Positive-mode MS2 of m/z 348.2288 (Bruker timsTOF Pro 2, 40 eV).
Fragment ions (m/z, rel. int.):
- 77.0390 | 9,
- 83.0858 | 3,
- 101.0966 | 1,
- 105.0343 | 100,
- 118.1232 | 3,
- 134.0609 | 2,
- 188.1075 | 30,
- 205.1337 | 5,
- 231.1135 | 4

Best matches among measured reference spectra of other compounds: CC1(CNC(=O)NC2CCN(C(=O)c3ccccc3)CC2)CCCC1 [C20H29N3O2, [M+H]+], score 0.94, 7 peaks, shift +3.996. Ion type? [M+H]+. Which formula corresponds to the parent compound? C19H29N3O3. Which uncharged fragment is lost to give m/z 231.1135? C6H15NO. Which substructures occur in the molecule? amide; alcohol; urea; benzene ring; piperidine. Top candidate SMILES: CC(C)C(C)(CO)NC(=O)NC1CCN(C(=O)c2ccccc2)CC1. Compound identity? 1-(1-benzoylpiperidin-4-yl)-3-(1-hydroxy-2,3-dimethylbutan-2-yl)urea.
